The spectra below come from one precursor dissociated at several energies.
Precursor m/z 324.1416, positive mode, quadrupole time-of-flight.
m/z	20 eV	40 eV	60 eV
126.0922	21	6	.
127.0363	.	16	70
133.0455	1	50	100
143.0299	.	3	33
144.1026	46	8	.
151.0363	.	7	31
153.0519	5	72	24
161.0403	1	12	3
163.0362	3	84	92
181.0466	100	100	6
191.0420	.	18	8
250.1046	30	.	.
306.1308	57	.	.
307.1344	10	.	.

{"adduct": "[M+H]+", "formula": "C17H19F2NO3", "smiles": "CC(CN(C(=O)C1CC1c1cccc(F)c1F)C1CC1)C(=O)O"}
